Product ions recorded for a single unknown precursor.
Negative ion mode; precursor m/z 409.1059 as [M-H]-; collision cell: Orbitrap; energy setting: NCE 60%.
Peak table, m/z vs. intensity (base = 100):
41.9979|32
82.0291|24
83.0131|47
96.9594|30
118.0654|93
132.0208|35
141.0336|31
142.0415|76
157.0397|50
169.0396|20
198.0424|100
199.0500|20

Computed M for [M-H]-: 409.1059 + 1.0073 = 410.1132
Candidate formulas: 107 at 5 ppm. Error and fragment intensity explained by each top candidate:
C22H14N6O3 +1.1 ppm, 95%
C14H15F5N6O3 +1.5 ppm, 95%
C18H19FN2O8 +1.5 ppm, 95%
C19H15FN6O4 -1.7 ppm, 95%
C21H19ClN4O3 -3.4 ppm, 95%
Product-ion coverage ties C21H19ClN4O3 with C22H14N6O3; formula assigned as C21H19ClN4O3 (-3.4 ppm, RDBE 14).
Fragment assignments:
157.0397 C9H5N2O-, loss of C12H13ClN2O2
141.0336 C10H5O-, loss of C11H13ClN4O2
118.0654 C8H8N-, loss of C13H10ClN3O3
82.0291 C4H4NO-, loss of C17H14ClN3O2
41.9979 CNO-, loss of C20H18ClN3O2; cyanate
Verdict: CC(=O)Nc1cccc(C(C)=NNC(=O)c2c(-c3ccccc3Cl)noc2C)c1 (formula C21H19ClN4O3).
